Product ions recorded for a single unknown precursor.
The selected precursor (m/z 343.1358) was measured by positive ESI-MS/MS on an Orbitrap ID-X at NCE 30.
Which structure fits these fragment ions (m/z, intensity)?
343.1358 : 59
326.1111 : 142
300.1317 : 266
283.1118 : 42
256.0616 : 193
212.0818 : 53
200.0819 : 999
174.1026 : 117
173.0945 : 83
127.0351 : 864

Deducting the [M+H]+ adduct from the precursor gives 343.1358 - 1.0073 = 342.1285 Da.
Elemental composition C18H16F2N4O (-2.0 ppm, RDBE 12), picked from 33 formulas within 5 ppm.
My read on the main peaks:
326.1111 C18H14F2N3O+, loss of ammonia (H3N)
212.0818 C12H10N3O+, loss of C6H7F2N
200.0819 C11H10N3O+, loss of C7H7F2N
174.1026 C10H12N3+, loss of C8H5F2NO
173.0945 C10H11N3+, loss of C8H6F2NO
127.0351 C7H5F2+, loss of C11H12N4O
Conclusion: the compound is Cc1cc(NC(=O)NCc2ccc(F)c(F)c2)nn1-c1ccccc1, formula C18H16F2N4O.
